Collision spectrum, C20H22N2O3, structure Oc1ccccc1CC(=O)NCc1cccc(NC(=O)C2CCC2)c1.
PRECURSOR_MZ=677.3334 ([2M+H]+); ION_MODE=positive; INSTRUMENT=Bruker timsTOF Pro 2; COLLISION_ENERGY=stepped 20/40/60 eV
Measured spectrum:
107.0493 / 2 C7H7O+
188.1076 / 100 C12H14NO+
205.1340 / 28 C12H17N2O+
257.1292 / 10 C15H17N2O2+
321.1605 / 5 C20H21N2O2+
339.1708 / 68 C20H23N2O3+
CCS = 259.5
